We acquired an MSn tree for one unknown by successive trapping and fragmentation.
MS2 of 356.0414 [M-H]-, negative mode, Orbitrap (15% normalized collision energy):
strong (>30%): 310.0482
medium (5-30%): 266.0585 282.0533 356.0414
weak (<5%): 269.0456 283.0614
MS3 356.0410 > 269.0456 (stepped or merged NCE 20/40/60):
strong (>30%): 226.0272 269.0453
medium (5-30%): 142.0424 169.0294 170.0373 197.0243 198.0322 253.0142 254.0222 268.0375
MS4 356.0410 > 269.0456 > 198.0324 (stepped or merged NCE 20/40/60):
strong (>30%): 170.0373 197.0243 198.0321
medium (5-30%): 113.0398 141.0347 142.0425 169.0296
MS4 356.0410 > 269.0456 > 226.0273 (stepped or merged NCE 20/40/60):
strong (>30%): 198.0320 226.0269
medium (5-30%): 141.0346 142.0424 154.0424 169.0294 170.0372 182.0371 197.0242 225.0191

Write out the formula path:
C17H10NO8- -(C2HNO3)-> C15H9O5- -(C2H3O)-> C13H6O4-
FORMULA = C17H11NO8
SMILES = COc1cc(O)cc2c1cc([N+](=O)[O-])c1c(C(=O)O)cc3c(c12)OCO3
NAME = Aristolochic acid d
REPORTED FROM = Aristolochia pubescens, Aristolochia mollissima, Aristolochia kaempferi, Aristolochia heterophylla
